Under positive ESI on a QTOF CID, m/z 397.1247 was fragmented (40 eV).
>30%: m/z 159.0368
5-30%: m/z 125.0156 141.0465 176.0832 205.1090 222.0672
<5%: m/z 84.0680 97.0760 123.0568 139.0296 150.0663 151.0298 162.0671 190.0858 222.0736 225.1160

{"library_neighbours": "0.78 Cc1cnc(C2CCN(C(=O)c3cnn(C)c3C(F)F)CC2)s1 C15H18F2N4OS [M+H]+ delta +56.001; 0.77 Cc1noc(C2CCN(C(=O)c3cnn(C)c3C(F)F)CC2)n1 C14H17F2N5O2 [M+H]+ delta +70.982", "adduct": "[M+H]+", "neutral_mass": "396.1165", "formula": "C18H19ClF2N4O2", "smiles": "Cn1cc(C(=O)N2CCN(C(=O)Cc3ccc(Cl)cc3)CC2)c(C(F)F)n1"}
